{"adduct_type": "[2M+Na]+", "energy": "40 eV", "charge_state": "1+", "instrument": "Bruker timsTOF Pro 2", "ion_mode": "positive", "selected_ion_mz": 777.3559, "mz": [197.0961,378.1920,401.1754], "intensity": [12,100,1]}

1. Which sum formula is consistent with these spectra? C21H23N5O2
2. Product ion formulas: 197.0961 C14H13O+
3. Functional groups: urea; benzene ring
4. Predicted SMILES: c1nc2n(n1)CC(NC(=O)NCc1ccccc1Oc1cccc(C)c1)CC2
